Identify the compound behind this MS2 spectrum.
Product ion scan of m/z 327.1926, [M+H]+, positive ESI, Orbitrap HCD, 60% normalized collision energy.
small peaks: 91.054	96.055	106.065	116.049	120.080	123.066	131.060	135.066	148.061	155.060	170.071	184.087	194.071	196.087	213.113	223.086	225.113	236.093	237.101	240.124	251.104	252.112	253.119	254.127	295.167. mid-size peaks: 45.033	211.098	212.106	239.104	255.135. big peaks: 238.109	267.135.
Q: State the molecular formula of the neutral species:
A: C17H22N6O
Q: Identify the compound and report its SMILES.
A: O(C)CCCNc1nc(Nc2ccccc2C)c2cnn(C)c2n1
